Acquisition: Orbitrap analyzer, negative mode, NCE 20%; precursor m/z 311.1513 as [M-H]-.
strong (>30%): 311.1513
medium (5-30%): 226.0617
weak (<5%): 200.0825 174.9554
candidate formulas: C17H20N4O2 (-0.2 ppm), C17H28OS2 (+1.3 ppm), C12H20F4N4O (+4.0 ppm); 17 CHNOPSFCl formulas within 5 ppm
formula: C17H20N4O2
fragments: 226.0617 C12H8N3O2-, 200.0825 C11H10N3O-
smiles: Cc1nc(-c2cccnc2)[nH]c(=O)c1CC(=O)NC(C)C1CC1
